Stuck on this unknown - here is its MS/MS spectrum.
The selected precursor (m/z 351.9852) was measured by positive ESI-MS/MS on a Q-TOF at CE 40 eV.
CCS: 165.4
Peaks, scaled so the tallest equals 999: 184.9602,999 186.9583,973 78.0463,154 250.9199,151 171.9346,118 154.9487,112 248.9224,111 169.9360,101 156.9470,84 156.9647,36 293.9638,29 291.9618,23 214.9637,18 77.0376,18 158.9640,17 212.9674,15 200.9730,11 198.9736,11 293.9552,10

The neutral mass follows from [M+H]+ as 351.9852 - 1.0073 = 350.9779 Da.
Allowing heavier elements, C11H14BrNO5S fits at +0.9 ppm (RDBE 5).
Going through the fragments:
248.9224 C7H6BrO3S+, loss of C4H9NO2
184.9602 C7H6BrO+, loss of C4H9NO4S
169.9360 C6H3BrO+, loss of C5H12NO4S
156.9647 C6H6Br+, loss of C5H9NO5S
154.9487 C6H4Br+, loss of C5H11NO5S
78.0463 C6H6+, loss of C5H9BrNO5S
Annotation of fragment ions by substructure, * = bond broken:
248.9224 *S(=O)(=O)c1cc(Br)cc(OC)c1
184.9602 *c1cc(Br)cc(OC)c1
169.9360 *Oc1cc(*)cc(Br)c1
156.9647 *c1cc(*)cc(Br)c1
Compound: COc1cc(Br)cc(S(=O)(=O)N(C)CCC(=O)O)c1; Formula: C11H14BrNO5S
